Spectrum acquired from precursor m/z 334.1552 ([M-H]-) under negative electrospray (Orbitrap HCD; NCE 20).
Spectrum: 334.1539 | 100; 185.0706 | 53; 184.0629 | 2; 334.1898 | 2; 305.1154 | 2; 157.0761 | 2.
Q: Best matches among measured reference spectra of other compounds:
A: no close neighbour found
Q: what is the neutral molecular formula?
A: C20H21N3O2
Q: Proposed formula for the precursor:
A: C20H20N3O2-
Q: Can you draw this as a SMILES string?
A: c12cc(C)ccc1nc(C1CC(=O)N(c3ccc(OCC)cc3)C1)[nH]2
